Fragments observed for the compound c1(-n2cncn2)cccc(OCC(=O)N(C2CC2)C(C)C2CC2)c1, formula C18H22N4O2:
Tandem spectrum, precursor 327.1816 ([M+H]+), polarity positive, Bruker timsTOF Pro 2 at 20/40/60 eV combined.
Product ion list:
abundant (> 30 %): 327.1824 [C18H23N4O2+] | less abundant (5–30 %): 79.0420 [C5H5N+],133.0642 [C9H9O+],161.0591,162.0669 [C8H8N3O+],174.0670 [C9H8N3O+],259.1191 [C13H15N4O2+] | low abundance (≤ 5 %): 69.0701 [C5H9+],70.0654 [C4H8N+],106.0534,117.0453,119.0613,145.0640,146.0714 [C8H8N3+],147.0559
CCS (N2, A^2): 181.2
